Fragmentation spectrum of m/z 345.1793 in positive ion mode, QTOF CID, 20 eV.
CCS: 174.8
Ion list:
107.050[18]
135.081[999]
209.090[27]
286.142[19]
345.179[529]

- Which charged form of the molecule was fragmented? [M+H]+
- Give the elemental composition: C17H23F3N2O2
- Write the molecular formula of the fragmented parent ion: C17H24F3N2O2+
- Major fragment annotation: 135.081 C9H11O+
- Structure, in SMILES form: FC(F)(F)C1CCC(NC(C)=O)CN1Cc1cccc(OCC)c1
